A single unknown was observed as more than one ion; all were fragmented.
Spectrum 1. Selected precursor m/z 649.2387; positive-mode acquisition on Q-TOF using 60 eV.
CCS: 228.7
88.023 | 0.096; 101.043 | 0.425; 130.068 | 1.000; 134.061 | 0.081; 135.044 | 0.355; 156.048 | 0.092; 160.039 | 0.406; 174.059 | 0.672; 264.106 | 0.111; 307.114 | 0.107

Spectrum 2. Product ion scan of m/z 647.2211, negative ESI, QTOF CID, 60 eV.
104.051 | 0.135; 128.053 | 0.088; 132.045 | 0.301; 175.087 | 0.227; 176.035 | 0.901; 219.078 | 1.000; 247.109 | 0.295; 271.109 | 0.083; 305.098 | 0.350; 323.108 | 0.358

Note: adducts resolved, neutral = 324.1157 from 649.2387 as [2M+H]+, 324.1142 from 647.2211 as [2M-H]-.
Elemental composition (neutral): C15H20N2O4S
Annotate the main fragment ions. from the [2M+H]+ precursor, 174.059 C7H12NO2S+, 160.039 C9H6NO2+, 135.044 C8H7O2+, 130.068 C6H12NS+, 101.043 C5H9S+
What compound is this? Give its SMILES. CC1CN(C(=O)NCc2cccc(C(=O)O)c2)CCS(=O)C1
